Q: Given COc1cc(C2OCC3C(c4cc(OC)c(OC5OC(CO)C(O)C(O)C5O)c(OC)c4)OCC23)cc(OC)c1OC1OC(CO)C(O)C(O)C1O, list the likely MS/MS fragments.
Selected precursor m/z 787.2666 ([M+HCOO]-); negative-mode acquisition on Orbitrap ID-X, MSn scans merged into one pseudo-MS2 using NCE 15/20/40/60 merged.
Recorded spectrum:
417.1554 100
181.0499 100
166.0263 59
579.2083 21
387.1078 18
151.0029 6
152.0470 6
402.1319 6
137.0236 4
161.0451 3
207.0652 2
167.0340 2
